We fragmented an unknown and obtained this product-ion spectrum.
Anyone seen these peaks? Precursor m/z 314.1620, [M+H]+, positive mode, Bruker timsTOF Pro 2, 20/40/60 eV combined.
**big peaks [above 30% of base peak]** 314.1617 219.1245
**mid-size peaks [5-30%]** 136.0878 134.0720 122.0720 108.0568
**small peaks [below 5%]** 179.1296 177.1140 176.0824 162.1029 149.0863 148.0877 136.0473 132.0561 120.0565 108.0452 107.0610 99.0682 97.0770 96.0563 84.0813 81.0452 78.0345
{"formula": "C16H19N5O2", "smiles": "N1(c2cccnn2)CCCN(C(=O)COc2cccnc2)CC1", "name": "1-[4-(pyridazin-3-yl)-1,4-diazepan-1-yl]-2-(pyridin-3-yloxy)ethan-1-one"}
